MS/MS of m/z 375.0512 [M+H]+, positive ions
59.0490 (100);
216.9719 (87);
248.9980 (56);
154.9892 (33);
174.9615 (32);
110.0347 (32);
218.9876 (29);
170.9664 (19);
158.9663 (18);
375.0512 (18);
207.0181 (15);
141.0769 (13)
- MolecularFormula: C13H15ClN4O5S
- Suggested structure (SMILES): c1(Cl)ccc(OCCOC)c(S(=O)(=O)NC(=O)c2cnnn2C)c1
- Instrument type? Orbitrap ID-X
- Energy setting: 20% (normalized)
